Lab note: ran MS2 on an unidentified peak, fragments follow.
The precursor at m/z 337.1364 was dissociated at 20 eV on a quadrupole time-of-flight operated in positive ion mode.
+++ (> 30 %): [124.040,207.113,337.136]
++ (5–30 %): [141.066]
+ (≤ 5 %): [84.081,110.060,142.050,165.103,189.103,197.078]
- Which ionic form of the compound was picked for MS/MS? [M+H]+
- Enter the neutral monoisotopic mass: 336.1285
- Annotated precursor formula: C17H19F2N2O3+
- Assign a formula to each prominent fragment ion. 207.113 C11H15N2O2+; 197.078 C11H11F2O+; 124.040 C6H6NO2+
- Give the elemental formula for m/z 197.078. C11H11F2O+
- Anyone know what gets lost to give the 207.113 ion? C6H4F2O
- Formula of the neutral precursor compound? C17H18F2N2O3
- Equivalents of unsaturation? 9
- What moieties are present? amide; benzene ring; aryl fluoride
- Which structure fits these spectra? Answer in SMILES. Fc1cc(F)cc(OC2CCCC2NC(=O)c2nc(C)oc2C)c1
